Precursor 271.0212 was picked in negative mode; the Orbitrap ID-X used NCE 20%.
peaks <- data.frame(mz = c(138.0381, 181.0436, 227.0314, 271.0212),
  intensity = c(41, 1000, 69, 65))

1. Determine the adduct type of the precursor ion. [M-H]-
2. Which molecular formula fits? C10H12N2O3S2
3. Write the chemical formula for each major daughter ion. 227.0314 C9H11N2OS2-; 181.0436 C8H9N2OS-
4. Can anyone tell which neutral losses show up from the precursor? CO2 (carbon dioxide) to 227.0314
5. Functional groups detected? carboxylic acid, amide, thioether, thiazole
6. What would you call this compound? 3-(2-Methylthiazole-4-carboxamido)tetrahydrothiophene-3-carboxylic acid
7. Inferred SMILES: Cc1nc(C(=O)NC2(C(=O)O)CCSC2)cs1
